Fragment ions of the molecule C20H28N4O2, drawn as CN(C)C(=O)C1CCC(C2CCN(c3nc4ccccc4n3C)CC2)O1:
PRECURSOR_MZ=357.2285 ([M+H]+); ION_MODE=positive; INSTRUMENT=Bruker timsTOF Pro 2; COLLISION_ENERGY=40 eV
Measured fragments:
dominant (above 30% of base peak): 160.087 [C9H10N3+] / 284.176 [C17H22N3O+] / 357.229 [C20H29N4O2+] | intermediate (5-30%): 256.181 [C16H22N3+] | minor (below 5%): 147.080 [C10H11O+] / 148.087 [C8H10N3+] / 174.103 [C10H12N3+] / 256.145 [C15H18N3O+]
Ion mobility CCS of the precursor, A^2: 182.7
